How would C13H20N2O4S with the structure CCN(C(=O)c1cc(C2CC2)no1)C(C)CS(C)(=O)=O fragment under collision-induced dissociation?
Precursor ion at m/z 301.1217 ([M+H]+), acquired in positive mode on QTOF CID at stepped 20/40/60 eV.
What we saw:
mass/charge: 80.051 86.097 108.046 114.092 121.033 136.040 166.090 181.098 193.134 221.129 301.123
I: 0.05 0.09 0.15 0.25 0.09 0.03 0.07 0.46 0.03 1.00 0.43
Ion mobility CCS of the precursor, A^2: 167.2
